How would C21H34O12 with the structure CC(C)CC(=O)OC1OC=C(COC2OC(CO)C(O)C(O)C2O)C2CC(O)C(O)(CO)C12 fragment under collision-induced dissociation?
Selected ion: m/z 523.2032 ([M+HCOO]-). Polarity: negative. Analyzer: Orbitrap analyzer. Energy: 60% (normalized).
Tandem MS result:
44.9979|17% CHO2-
59.0135|100% C2H3O2-
71.0135|44% C3H3O2-
85.0292|7% C4H5O2-
89.0241|24% C3H5O3-
95.0136|4% C5H3O2-
101.0241|13% C4H5O3-
101.0606|33% C5H9O2-
113.0242|9% C5H5O3-
119.0348|7% C4H7O4-
